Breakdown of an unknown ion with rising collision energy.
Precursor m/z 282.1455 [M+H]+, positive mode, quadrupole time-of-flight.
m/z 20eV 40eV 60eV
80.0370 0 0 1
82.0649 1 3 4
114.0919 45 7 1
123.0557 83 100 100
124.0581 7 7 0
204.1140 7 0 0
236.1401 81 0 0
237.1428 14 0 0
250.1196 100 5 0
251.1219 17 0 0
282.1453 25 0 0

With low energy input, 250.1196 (C12H16N3O3+) is the prominent product ion; with high energy input, 123.0557 (C6H7N2O+) is.
- Fragment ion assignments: 250.1196 C12H16N3O3+, 236.1401 C12H18N3O2+, 123.0557 C6H7N2O+, 114.0919 C6H12NO+
- Molecular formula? C13H19N3O4
- Elucidated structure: n1(C)nc(C(=O)N2CCCC2(COC)C(=O)O)cc1C
- Compound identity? 1-(1,5-dimethyl-1H-pyrazole-3-carbonyl)-2-(methoxymethyl)pyrrolidine-2-carboxylic acid
